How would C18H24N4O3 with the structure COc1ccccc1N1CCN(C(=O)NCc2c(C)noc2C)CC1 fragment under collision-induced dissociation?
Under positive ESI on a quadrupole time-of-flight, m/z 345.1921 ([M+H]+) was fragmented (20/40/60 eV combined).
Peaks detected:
**small (<5%)** 110.0605	134.0604	136.0760	190.1106	191.1183
**medium (5-30%)** 118.0657	120.0449	121.0533	150.0920	219.1135
**large (>30%)** 193.1345
CCS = 179.8
